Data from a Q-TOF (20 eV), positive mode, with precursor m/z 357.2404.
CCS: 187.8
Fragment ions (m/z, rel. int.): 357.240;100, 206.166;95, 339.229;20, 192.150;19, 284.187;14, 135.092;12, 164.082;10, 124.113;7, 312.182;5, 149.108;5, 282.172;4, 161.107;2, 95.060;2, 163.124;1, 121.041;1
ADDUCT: [M+H]+
FORMULA: C19H28N6O
SMILES: CCN1CCCC(CN(C)C(=O)c2cnc(C)cn2)C1c1cnn(C)c1
